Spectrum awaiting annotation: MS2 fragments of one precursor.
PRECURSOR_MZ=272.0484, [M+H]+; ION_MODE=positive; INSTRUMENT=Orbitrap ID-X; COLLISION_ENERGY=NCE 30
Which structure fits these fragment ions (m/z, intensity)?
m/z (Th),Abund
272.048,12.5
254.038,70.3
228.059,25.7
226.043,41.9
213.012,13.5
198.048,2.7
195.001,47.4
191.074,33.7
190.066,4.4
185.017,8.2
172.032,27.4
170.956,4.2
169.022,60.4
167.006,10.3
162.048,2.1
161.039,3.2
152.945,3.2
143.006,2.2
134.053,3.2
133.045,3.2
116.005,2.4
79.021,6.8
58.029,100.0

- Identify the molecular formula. C12H11ClFNO3
- SMILES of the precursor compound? CN1C(=O)CC(C(=O)O)C1c1ccc(Cl)c(F)c1
- Annotated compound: 2-(4-chloro-3-fluorophenyl)-1-methyl-5-oxopyrrolidine-3-carboxylic acid
